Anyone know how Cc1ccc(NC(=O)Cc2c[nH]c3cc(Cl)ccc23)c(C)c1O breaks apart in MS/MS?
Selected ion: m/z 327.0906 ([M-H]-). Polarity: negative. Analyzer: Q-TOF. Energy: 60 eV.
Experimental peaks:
MAJOR (above 30% of base peak): 92.050 [C6H6N-] 136.077 [C8H10NO-] 162.056 [C9H8NO2-]. MODERATE (5-30%): 77.039 [C6H5-] 103.056 [C8H7-]. MINOR (below 5%): 138.041.
